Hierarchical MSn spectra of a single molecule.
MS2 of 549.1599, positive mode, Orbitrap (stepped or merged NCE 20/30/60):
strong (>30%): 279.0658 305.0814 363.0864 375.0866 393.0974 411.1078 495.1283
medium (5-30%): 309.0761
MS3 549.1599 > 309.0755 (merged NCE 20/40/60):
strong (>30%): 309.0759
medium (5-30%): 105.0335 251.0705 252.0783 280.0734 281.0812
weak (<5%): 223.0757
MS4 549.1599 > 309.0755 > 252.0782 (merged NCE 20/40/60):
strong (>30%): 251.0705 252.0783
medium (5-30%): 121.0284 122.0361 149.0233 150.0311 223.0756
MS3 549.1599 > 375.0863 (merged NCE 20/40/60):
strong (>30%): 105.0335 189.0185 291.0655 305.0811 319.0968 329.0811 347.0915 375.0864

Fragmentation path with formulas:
C26H29O13+ -(C8H16O8)-> C18H13O5+ -(C2HO2)-> C16H12O3+
C26H29O13+ -(C4H14O7)-> C22H15O6+
1. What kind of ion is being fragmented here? [M+H]+
2. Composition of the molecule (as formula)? C26H28O13
3. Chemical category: Flavonoids / Flavonoid glycosides
4. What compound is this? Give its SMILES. O=c1cc(-c2ccccc2)oc2c(C3OCC(O)C(O)C3O)c(O)c(C3OC(CO)C(O)C(O)C3O)c(O)c12
5. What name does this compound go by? Chrysin 6-C-glucoside 8-C-arabinoside
6. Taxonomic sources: Scutellaria baicalensis
